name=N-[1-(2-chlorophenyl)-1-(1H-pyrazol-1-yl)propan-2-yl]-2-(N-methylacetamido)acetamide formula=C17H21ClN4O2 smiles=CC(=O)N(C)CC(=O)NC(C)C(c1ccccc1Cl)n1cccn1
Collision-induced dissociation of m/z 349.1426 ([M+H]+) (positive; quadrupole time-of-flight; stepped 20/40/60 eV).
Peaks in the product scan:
dominant, 30-100% at m/z 114.0557 86.0608.
intermediate, 5-30% at m/z 236.0961 168.0586 281.1060 349.1431.
minor, 0-5% at m/z 331.1336 132.0817.
